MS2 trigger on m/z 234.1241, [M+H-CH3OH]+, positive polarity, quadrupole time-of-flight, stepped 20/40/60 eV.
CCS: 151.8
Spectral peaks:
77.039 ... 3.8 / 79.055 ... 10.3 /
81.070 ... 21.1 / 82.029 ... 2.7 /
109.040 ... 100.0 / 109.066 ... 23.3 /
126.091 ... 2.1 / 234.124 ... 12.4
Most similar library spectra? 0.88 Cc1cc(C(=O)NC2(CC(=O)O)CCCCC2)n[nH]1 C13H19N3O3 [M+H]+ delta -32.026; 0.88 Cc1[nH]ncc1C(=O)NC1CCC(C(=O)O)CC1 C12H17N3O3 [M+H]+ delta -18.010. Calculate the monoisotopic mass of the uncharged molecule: 265.1426. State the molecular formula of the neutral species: C13H19N3O3. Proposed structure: COC(=O)C1CCCCC1NC(=O)c1cn[nH]c1C.
